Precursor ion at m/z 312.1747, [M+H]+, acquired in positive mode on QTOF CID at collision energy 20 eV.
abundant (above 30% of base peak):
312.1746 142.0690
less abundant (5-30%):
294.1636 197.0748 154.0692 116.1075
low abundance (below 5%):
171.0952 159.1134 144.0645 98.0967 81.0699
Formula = C15H25N3O2S
Smiles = CC(C)Cc1ncc(CNC(=O)NCC2CCC(O)C2)s1
Name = 1-[(3-hydroxycyclopentyl)methyl]-3-{[2-(2-methylpropyl)-1,3-thiazol-5-yl]methyl}urea
